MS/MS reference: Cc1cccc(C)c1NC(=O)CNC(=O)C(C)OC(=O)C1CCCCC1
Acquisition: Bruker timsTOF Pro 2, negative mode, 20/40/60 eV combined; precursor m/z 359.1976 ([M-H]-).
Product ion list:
s above 30% of base peak | 192.1032 [C11H14NO2-] 127.0766 [C7H11O2-] 249.1249 [C13H17N2O3-] 120.0820 [C8H10N-]
m 5-30% | 184.0982 [C9H14NO3-] 177.1036 [C10H13N2O-] 287.1765 [C17H23N2O2-] 166.0877 [C9H12NO2-] 359.1975 [C20H27N2O4-] 159.0939 [C10H11N2-] 231.1135 [C13H15N2O2-] 230.1553 128.0354 [C5H6NO3-]
w below 5% | 110.0248 [C5H4NO2-] 175.0875 [C10H11N2O-] 203.0824 [C11H11N2O2-]
Ion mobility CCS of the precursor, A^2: 186.8
